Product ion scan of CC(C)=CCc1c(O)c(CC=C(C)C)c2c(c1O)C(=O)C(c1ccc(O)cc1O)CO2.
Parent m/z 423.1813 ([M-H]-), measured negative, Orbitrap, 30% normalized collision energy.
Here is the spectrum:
strong (>30%): 261.1485 161.0244
medium (5-30%): 423.1797
weak (<5%): 192.0791 286.0473 193.0867
